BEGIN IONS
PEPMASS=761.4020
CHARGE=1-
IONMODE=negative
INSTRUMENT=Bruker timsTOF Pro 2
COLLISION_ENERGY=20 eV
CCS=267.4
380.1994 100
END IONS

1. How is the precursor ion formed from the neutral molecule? [2M-H]-
2. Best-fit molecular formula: C22H27N3O3
3. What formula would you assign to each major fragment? 380.1994 C22H26N3O3-
